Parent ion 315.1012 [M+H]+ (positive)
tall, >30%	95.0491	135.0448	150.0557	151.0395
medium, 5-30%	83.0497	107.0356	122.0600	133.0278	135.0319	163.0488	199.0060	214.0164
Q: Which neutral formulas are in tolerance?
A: C9H14F4N6S (+0.8 ppm), C13H18N2O5S (+0.9 ppm), C21H14O3 (-1.2 ppm), C9H20ClN4O4P (+9.1 ppm); 63 CHNOPSFCl formulas within 10 ppm
Q: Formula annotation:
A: C13H18N2O5S
Q: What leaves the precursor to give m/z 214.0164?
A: C5H11NO
Q: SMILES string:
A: COc1ccc(S(=O)(=O)NCC2CCOC2)cc1C(N)=O
Q: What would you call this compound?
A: 2-methoxy-5-{[(oxolan-3-yl)methyl]sulfamoyl}benzamide
Q: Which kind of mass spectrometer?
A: Bruker timsTOF Pro 2
Q: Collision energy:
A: 40 eV
Q: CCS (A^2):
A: 165.9
